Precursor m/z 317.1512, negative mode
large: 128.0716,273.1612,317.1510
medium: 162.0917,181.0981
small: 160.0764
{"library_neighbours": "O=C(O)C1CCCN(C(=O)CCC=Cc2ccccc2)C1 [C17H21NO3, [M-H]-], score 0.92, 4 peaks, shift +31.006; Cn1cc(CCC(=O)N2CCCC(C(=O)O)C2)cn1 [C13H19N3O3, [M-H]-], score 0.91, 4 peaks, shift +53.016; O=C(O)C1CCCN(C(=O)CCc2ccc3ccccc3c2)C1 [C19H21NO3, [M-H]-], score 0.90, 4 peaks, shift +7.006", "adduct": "[M-H]-", "candidate_formulas": "C10H22N8O2S (-0.5 ppm), C17H22N2O4 (+1.6 ppm), C10H19FN8O3 (+6.5 ppm), C8H21F3N8S (+7.2 ppm); 33 CHNOPSFCl formulas within 10 ppm", "formula": "C17H22N2O4", "fragments": "273.1612 C16H21N2O2-; 181.0981 C9H13N2O2-; 128.0716 C6H10NO2-", "neutral_losses": "CO2 (carbon dioxide) to 273.1612", "smiles": "Cc1ccc(C(=O)N(C)CC(=O)N2CCCC(C(=O)O)C2)cc1", "instrument": "Bruker timsTOF Pro 2", "collision_energy": "20 eV", "ccs": "178.0"}
